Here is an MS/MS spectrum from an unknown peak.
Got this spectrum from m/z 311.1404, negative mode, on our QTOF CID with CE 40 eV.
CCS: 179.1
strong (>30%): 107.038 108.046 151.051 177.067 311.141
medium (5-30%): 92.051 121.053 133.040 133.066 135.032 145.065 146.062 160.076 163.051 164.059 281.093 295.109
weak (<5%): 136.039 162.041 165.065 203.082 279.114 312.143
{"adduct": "[M-H]-", "formula": "C18H20N2O3", "smiles": "COc1ccccc1C1CCN(C(=O)c2cncc(C)c2O)C1"}
